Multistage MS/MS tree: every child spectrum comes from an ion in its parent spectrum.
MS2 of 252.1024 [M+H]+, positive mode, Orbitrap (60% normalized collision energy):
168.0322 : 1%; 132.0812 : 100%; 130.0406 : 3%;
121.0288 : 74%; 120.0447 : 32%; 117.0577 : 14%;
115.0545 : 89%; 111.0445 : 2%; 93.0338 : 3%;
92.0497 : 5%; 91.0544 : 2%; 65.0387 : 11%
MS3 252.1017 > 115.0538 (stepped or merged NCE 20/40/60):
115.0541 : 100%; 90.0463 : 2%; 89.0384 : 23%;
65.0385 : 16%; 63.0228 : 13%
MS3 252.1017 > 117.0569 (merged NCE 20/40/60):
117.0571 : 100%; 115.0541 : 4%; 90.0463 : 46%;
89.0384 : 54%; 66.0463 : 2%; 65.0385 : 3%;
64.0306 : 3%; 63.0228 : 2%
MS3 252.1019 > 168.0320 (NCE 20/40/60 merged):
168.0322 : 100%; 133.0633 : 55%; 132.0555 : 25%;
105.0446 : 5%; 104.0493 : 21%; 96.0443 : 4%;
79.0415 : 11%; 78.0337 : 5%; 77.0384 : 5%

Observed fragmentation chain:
C16H14NO2+ -(C7H7NO2)-> C9H7+
C16H14NO2+ -(C8H7O2)-> C8H7N+
{"formula": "C16H13NO2", "smiles": "Oc1ccccc1C1=NC2c3ccccc3CC2O1"}
